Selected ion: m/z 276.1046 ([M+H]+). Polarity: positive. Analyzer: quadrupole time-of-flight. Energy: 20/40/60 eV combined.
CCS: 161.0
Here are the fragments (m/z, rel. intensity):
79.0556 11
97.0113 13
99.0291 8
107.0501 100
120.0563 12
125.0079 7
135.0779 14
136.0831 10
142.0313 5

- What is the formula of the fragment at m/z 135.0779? C9H11O+
- Assign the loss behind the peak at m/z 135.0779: C6H7NOS
- Diagnostic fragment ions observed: 107.0501 = hydroxybenzyl
- Top-ranked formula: C15H17NO2S
- rdbe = 8
- Connectivity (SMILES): Cc1ccc(C(=O)NC(C)Cc2ccc(O)cc2)s1
